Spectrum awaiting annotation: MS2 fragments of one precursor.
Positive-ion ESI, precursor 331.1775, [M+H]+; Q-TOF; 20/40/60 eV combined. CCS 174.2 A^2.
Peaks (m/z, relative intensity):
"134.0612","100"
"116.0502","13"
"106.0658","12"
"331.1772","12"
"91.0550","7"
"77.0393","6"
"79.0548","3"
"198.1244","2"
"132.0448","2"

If [M+H]+ is correct, the neutral compound is 331.1775 - 1.0073 = 330.1702 Da.
38 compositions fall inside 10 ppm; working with C17H22N4O3 (+3.1 ppm; RDBE 9).
Taking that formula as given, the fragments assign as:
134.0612 C8H8NO+, loss of C9H15N3O2
116.0502 C8H6N+, loss of C9H17N3O3
106.0658 C7H8N+, loss of C10H15N3O3
91.0550 C7H7+, loss of C10H16N4O3
79.0548 C6H7+, loss of C11H16N4O3
77.0393 C6H5+, loss of C11H18N4O3; phenyl
Cleavage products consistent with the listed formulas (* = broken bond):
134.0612 *C(=O)c1ccccc1NC
106.0658 *c1ccccc1NC
79.0548 *c1ccccc1*
77.0393 *c1ccccc1*
The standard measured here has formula C17H22N4O3 and structure CNc1ccccc1C(=O)N1CCOC(c2nnc(C(C)C)o2)C1.
